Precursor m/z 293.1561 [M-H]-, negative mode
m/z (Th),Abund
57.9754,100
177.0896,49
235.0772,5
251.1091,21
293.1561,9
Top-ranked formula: C13H22N6S. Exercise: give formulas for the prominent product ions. 251.1091 C10H15N6S-, 235.0772 C9H11N6S-, 177.0896 C7H9N6-. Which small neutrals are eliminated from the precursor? C3H6 (propene) to 251.1091. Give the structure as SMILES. CCCNc1nc(SCCC)nc2c1cnn2CCN. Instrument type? Orbitrap ID-X. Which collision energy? NCE 45.
